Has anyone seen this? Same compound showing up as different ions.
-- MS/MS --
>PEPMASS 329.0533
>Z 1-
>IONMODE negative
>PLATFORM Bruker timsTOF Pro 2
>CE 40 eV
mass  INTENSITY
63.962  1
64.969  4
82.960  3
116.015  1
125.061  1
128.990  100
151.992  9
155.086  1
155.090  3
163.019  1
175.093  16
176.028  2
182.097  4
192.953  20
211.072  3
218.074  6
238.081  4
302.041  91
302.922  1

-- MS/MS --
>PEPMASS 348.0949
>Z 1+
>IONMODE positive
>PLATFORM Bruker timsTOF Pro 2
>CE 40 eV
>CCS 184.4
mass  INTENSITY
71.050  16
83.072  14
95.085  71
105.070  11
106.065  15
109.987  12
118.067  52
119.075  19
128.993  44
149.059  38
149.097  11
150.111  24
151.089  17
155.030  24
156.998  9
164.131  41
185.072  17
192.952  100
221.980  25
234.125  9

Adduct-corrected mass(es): 330.0606 from 329.0533 as [M-H]-; 330.0611 from 348.0949 as [M+NH4]+.
formula	C14H16ClFN2O2S
fragments	from the [M+NH4]+ precursor, 221.980 C7H6ClFNO2S+, 192.952 C6H3ClFO2S+, 106.065 C7H8N+, 95.085 C7H11+, 83.072 C5H9N+
smiles	C1CCCCC1C(C#N)NS(=O)(=O)c1cccc(Cl)c1F
